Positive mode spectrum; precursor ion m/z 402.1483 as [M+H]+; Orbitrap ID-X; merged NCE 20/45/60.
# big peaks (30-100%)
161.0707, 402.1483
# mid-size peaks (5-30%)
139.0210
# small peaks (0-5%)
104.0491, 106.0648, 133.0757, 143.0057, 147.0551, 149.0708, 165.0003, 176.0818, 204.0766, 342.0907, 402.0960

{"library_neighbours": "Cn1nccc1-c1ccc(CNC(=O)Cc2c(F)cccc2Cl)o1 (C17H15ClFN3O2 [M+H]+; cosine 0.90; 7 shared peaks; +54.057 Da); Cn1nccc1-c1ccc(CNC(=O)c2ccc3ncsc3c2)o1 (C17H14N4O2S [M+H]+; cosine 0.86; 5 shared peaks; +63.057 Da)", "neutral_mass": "401.1409", "candidate_formulas": "C20H23N3O4S (+0.2 ppm), C23H19F4NO (+1.9 ppm), C12H23Cl2F2N9 (-2.8 ppm), C17H30ClF2NOS2 (-3.8 ppm), C13H26ClFN5O4P (+3.8 ppm); 69 CHNOPSFCl formulas within 5 ppm", "formula": "C20H23N3O4S", "fragments": "161.0707 C9H9N2O+; 149.0708 C8H9N2O+; 139.0210 C7H7OS+", "smiles": "CC(C)S(=O)(=O)c1ccc(CC(=O)NCc2ccc(-c3ccnn3C)o2)cc1"}
